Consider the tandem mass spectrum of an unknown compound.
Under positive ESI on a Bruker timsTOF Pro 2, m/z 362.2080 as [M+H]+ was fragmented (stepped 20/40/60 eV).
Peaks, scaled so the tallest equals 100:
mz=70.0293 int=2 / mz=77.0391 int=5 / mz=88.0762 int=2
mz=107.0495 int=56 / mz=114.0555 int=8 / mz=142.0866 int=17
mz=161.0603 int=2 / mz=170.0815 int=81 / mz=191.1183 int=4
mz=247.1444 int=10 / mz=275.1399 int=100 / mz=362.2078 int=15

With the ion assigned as [M+H]+, the free molecule has mass 362.2080 - 1.0073 = 361.2007.
37 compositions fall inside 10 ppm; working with C19H27N3O4 (+1.6 ppm; RDBE 8).
Explained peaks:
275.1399 C15H19N2O3+, loss of morpholine (C4H9NO)
247.1444 C14H19N2O2+, loss of C5H9NO2
170.0815 C8H12NO3+, loss of C11H16N2O
142.0866 C7H12NO2+, loss of C12H16N2O2
107.0495 C7H7O+, loss of C12H21N3O3
Portions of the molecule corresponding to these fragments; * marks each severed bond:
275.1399 *C(=O)CCC(=O)N1CCN(Cc2cccc(O)c2)CC1
247.1444 *CCC(=O)N1CCN(Cc2cccc(O)c2)CC1
170.0815 *C(=O)CCC(=O)N1CCOCC1
142.0866 *CCC(=O)N1CCOCC1
It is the C19H27N3O4 compound drawn as O=C(CCC(=O)N1CCN(Cc2cccc(O)c2)CC1)N1CCOCC1.
